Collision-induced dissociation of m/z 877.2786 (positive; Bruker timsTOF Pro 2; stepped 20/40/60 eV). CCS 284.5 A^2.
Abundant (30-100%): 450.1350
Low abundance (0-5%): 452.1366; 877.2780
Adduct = [2M+Na]+
Formula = C23H25NO5S
Fragments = 450.1350 C23H25NNaO5S+
